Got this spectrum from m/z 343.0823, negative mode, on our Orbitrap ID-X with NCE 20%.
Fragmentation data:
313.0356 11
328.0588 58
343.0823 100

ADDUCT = [M-H]-
FORMULA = C18H16O7
NP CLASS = Shikimates and Phenylpropanoids / Flavonoids / Flavonols
NAME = Ayanin
SMILES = COc1cc(O)c2c(=O)c(OC)c(-c3ccc(OC)c(O)c3)oc2c1
REPORTED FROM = Melicope semecarpifolia, Kaempferia parviflora, Heliotropium chenopodiaceum and 4 more
